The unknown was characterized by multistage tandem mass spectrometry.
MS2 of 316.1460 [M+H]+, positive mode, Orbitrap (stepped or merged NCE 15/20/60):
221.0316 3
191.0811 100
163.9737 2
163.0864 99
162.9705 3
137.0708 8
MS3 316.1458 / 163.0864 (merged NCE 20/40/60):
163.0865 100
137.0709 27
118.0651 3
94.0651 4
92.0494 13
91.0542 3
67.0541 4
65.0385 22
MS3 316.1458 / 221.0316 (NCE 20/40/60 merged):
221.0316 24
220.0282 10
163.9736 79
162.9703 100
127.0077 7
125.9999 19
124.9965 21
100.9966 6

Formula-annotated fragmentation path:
C17H19FN3O2+, minus C8H8FNO gives C9H11N2O+
{"formula": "C17H18FN3O2", "smiles": "Cc1ccc(F)cc1NC(=O)C(C)n1nc2c(cc1=O)CCC2"}
